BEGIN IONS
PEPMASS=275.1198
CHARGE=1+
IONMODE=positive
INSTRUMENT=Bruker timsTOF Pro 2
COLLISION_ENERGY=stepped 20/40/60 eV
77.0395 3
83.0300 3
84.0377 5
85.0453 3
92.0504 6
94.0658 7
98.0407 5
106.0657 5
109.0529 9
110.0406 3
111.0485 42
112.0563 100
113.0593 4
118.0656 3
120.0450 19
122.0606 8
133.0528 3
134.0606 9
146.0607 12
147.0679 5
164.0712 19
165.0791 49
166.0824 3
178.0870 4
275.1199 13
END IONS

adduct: [M+H]+
formula: C15H15FN2O2
groups: alcohol; aniline nitrogen; benzene ring; pyridine; aryl fluoride
smiles: OCC1CN(Cc2cncc(F)c2)c2ccccc2O1
